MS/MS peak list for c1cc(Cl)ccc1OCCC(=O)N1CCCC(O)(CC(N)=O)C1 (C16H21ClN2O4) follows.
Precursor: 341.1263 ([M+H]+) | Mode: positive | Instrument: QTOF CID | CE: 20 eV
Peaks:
96.082 (11), 124.076 (12), 141.103 (100), 278.095 (10), 306.090 (93), 323.117 (81), 341.127 (83)
